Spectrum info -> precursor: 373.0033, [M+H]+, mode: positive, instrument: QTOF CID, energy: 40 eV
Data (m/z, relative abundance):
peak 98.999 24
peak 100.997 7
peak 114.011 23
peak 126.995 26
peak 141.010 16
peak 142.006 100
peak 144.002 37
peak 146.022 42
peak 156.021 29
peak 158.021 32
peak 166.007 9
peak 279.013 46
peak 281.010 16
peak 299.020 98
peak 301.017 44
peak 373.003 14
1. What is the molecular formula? C15H8ClF3N2O2S
2. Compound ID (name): 2-[(5-chloro-1,3-benzoxazol-2-yl)sulfanyl]-N-(2,3,4-trifluorophenyl)acetamide
3. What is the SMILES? c1cc(Cl)cc2nc(SCC(=O)Nc3ccc(F)c(F)c3F)oc12
